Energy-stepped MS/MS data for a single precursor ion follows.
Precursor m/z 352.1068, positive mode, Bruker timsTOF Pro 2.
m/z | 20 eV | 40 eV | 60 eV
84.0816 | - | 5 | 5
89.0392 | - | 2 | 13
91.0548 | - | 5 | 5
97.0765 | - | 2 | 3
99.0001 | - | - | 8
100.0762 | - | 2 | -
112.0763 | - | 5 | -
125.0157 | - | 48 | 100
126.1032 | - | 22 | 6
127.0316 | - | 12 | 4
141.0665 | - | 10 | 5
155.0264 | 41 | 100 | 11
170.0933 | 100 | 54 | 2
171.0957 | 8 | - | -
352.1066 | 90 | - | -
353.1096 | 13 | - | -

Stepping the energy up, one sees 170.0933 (C7H12N3O2+) lose its lead to 125.0157 (C7H6Cl+).
Question: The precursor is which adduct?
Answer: [M+H]+
Question: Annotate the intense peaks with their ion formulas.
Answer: 170.0933 C7H12N3O2+, 155.0264 C8H8ClO+, 141.0665 C6H9N2O2+, 127.0316 C7H8Cl+, 126.1032 C6H12N3+, 125.0157 C7H6Cl+, 89.0392 C7H5+
Question: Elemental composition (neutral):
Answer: C16H18ClN3O4
Question: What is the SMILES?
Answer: COc1ccc(Cl)cc1CC(=O)N1CCCC(c2n[nH]c(=O)o2)C1
